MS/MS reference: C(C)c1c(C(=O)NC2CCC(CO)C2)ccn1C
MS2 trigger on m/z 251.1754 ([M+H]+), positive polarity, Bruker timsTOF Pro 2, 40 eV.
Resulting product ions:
136.077:100 108.082:15 93.058:12 121.053:11 110.098:5 82.066:5 81.071:4
